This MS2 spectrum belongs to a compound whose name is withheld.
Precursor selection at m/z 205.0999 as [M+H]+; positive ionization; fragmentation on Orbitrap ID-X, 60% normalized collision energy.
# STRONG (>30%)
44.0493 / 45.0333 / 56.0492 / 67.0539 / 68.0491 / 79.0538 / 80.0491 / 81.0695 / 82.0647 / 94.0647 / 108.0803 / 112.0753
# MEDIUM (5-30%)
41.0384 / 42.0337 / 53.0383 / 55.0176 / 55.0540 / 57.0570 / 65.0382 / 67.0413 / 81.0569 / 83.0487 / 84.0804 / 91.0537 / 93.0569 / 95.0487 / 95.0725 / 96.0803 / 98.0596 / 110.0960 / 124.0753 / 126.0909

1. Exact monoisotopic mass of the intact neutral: 204.0932
2. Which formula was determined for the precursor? C8H17N2O2S+
3. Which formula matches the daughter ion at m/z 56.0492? C3H6N+
4. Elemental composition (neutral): C8H16N2O2S
5. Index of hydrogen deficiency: 2
6. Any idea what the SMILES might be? C1COC2(CCS(=N)(=O)CC2)CN1
